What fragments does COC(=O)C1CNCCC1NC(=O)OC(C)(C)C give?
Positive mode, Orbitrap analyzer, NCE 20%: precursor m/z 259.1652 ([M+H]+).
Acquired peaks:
above 30% of base peak:
142.0860 [C7H12NO2+]	203.1024 [C8H15N2O4+]
5-30%:
127.0863 [C6H11N2O+]	159.1126 [C7H15N2O2+]	171.0762 [C7H11N2O3+]
below 5%:
110.0598 [C6H8NO+]	113.0595 [C6H9O2+]
